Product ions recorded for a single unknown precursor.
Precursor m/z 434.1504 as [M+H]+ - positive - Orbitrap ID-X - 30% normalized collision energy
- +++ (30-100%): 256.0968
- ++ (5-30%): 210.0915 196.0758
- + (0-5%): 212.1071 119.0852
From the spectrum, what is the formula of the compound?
C26H24ClNO3
Top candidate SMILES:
CC(Oc1ccc2ncc(C=CC(=O)O)c(C3CC3)c2c1)c1c(Cl)cccc1C1CC1
